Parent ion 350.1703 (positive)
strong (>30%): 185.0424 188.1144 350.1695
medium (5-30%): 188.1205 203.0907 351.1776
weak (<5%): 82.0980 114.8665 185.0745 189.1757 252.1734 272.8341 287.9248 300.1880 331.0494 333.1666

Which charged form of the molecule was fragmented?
[M+Na]+
What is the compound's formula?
C16H21N7O
Exercise: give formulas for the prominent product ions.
203.0907 C8H12N4NaO+; 188.1144 C9H15N3Na+; 185.0424 C7H6N4NaO+
Please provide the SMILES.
N#CCCn1ccc(NC(=O)Nc2cc(C3CCCC3)nn2C)n1
Molecule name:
1-[1-(2-cyanoethyl)-1H-pyrazol-3-yl]-3-(3-cyclopentyl-1-methyl-1H-pyrazol-5-yl)urea
Instrument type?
Bruker timsTOF Pro 2
Collision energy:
20/40/60 eV combined
Collision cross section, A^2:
192.9
